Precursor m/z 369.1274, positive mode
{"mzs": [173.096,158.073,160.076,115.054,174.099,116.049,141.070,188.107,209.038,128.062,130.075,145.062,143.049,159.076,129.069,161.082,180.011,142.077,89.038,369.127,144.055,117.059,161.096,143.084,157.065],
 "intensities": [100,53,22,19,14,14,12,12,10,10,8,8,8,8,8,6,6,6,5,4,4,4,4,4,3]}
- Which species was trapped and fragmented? [M+H]+
- Predicted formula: C20H20N2O3S
- Identity: 2-({6'-methoxy-2',3'-dihydro-1'H-spiro[cyclopropane-1,4'-isoquinolin]-2'-yl}sulfonyl)-6-methylbenzonitrile
- Give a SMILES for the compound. C1c2ccc(OC)cc2C2(CC2)CN1S(=O)(=O)c1cccc(C)c1C#N
- MS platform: Bruker timsTOF Pro 2
- Which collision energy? 20/40/60 eV combined
- CCS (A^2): 182.2
